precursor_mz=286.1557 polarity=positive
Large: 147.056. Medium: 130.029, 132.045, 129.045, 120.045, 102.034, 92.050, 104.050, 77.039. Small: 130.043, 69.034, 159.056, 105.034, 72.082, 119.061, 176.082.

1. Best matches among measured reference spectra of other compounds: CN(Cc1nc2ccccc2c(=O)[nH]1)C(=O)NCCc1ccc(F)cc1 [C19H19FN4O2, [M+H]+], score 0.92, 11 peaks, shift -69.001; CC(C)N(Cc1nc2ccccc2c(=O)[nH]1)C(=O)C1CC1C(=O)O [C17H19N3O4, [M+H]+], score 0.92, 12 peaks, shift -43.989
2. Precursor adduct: [M+H]+
3. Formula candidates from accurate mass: C16H19N3O2 (+2.4 ppm), C8H23N5O4S (+4.7 ppm), C11H19F4N3O (+7.0 ppm), C9H24FN5S2 (+9.5 ppm); 20 CHNOPSFCl formulas within 10 ppm
4. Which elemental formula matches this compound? C16H19N3O2
5. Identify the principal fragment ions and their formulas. 147.056 C8H7N2O+; 130.029 C8H4NO+; 129.045 C8H5N2+
6. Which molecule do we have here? N-[(4-oxo-3,4-dihydroquinazolin-2-yl)methyl]-N-(propan-2-yl)cyclopropanecarboxamide
7. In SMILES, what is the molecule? CC(C)N(Cc1nc2ccccc2c(=O)[nH]1)C(=O)C1CC1
8. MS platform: Bruker timsTOF Pro 2
9. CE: 60 eV
10. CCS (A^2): 166.8
